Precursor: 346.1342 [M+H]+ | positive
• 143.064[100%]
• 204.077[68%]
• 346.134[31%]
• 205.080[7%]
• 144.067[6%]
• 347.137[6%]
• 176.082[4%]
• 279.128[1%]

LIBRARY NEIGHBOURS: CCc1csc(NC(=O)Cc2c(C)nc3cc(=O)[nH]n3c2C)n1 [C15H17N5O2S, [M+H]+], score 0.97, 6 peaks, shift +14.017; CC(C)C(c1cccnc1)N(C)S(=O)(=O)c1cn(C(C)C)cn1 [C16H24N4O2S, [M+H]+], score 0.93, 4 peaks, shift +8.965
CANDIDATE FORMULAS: C11H22F2N3O5P (+1.2 ppm), C13H17F6N3O (-1.9 ppm), C16H19N5O2S (+2.8 ppm), C15H21ClFN3O3 (+4.0 ppm); 68 CHNOPSFCl formulas within 10 ppm
FORMULA: C16H19N5O2S
SMILES: CCc1nc(NC(=O)Cc2c(C)nc3cc(=O)[nH]n3c2C)sc1C
INSTRUMENT: Bruker timsTOF Pro 2
COLLISION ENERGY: 20 eV
CCS: 186.5
